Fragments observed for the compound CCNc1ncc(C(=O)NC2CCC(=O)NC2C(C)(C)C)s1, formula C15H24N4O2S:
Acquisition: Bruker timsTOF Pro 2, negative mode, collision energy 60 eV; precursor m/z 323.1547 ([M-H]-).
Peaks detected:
picco 65.015: 79
picco 97.995: 999 "C3H2N2S-"
picco 107.013: 96
picco 140.017: 81 "C6H6NOS-"
picco 141.000: 78
picco 149.037: 80
picco 176.047: 229
picco 261.137: 124
